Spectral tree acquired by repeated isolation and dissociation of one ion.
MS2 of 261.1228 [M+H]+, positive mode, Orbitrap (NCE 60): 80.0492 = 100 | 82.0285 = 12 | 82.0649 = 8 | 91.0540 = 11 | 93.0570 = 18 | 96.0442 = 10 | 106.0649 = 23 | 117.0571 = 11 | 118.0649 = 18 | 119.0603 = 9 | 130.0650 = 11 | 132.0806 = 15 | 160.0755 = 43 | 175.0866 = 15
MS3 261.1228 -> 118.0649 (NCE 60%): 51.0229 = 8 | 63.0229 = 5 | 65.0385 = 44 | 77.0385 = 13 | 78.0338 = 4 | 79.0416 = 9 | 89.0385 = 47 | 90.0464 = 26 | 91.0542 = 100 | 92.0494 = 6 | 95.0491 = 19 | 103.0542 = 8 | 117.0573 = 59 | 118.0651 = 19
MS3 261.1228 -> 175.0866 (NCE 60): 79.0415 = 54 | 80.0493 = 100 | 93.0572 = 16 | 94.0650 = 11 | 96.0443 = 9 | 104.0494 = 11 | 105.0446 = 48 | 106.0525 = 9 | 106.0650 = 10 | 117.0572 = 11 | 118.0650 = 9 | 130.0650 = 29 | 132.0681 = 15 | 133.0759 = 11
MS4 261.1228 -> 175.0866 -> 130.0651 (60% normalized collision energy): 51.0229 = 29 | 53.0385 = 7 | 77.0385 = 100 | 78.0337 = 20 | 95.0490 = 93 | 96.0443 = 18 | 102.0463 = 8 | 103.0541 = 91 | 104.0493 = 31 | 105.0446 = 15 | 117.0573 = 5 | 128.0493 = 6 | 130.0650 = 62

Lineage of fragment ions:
C14H17N2O3+ -(C6H9NO3)-> C8H8N+
C14H17N2O3+ -(C4H6O2)-> C10H11N2O+ -(CH3NO)-> C9H8N+
Q: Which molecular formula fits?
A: C14H16N2O3
Q: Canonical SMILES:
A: O=C(O)C1CCC(=O)N(C2CC2)C1c1ccncc1
